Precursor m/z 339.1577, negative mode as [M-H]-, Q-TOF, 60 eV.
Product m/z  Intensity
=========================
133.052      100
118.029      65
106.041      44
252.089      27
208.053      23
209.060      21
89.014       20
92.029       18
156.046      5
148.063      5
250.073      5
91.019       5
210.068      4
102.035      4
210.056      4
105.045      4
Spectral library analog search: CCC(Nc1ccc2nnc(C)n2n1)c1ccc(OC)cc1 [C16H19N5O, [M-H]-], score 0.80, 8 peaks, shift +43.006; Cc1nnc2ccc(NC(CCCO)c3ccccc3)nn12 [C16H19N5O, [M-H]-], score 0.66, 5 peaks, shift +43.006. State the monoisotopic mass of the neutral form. 340.1648. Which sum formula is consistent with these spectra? C17H20N6O2. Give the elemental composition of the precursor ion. C17H19N6O2-. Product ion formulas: 252.089 C13H10N5O-, 250.073 C13H8N5O-, 156.046 C10H6NO-, 148.063 C6H6N5-, 133.052 C6H5N4-, 118.029 C7H4NO-, 92.029 C6H4O-, 91.019 C6H3O-. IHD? 11. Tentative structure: Cc1nc2ccc(NCc3cccc(OCC(=O)N(C)C)c3)nn2n1.
